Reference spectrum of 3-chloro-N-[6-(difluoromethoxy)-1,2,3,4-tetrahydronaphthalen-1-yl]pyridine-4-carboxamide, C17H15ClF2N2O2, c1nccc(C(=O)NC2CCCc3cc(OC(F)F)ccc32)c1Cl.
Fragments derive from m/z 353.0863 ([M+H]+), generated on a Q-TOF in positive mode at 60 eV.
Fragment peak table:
m/e,intensity %
114.011,100.0
78.034,68.4
157.017,21.1
147.081,15.0
129.022,11.9
129.070,6.5
